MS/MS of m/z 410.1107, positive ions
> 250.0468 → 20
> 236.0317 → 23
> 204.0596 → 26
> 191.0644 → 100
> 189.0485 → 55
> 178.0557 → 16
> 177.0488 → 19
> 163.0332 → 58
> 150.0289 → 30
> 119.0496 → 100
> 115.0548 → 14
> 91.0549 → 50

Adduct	[M+H]+
Formula	C20H19N5OS2
Precursor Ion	C20H20N5OS2+
Fragments	191.0644 C10H11N2S+, 189.0485 C10H9N2S+, 163.0332 C8H7N2S+
Smiles	Cc1ccc(-c2nnc(CSc3nc(N)c4c5c(sc4n3)CCCC5)o2)cc1
Instrument	Bruker timsTOF Pro 2
Collision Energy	60 eV
Ccs	202.0
